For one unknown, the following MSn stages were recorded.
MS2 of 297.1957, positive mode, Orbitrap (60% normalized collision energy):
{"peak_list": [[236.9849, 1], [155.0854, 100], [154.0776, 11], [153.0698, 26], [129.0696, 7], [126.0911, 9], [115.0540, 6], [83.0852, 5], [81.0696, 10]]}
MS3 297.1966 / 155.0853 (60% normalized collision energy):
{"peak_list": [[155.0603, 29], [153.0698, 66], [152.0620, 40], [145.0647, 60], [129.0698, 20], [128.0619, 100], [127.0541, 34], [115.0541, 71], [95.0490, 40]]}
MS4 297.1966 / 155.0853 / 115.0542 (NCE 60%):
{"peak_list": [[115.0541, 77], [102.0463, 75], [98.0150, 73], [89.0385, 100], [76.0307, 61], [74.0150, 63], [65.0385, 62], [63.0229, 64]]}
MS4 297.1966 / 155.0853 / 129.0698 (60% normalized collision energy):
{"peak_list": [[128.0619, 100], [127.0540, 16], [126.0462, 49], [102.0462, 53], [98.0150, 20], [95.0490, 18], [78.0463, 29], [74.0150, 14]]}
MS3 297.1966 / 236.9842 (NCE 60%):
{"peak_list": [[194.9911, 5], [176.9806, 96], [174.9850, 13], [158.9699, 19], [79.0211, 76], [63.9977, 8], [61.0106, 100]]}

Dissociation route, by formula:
C19H25N2O+, minus C7H14N2O gives C12H11+, minus C3H4 gives C9H7+
C19H25N2O+, minus C7H14N2O gives C12H11+, minus C2H2 gives C10H9+
Determine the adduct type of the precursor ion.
[M+H]+
Elemental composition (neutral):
C19H24N2O
What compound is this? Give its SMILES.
CC(NC(=O)C1CCCC1CN)c1cccc2ccccc12
